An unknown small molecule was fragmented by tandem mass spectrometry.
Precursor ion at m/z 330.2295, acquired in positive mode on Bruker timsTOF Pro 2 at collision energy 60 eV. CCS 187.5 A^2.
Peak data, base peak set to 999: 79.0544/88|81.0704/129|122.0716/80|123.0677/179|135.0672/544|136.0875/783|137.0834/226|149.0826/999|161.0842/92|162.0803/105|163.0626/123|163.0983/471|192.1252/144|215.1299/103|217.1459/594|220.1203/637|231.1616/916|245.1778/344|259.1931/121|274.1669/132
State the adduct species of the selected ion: [M+H]+. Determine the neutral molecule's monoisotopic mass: 329.2216. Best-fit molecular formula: C18H27N5O. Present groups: lactam, aniline nitrogen, piperidine, piperazine, pyrimidine. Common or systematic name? 1-methyl-4-(6-{9-methyl-6-azaspiro[3.5]nonan-6-yl}pyrimidin-4-yl)piperazin-2-one. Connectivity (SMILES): CC1CCN(c2cc(N3CCN(C)C(=O)C3)ncn2)CC12CCC2.
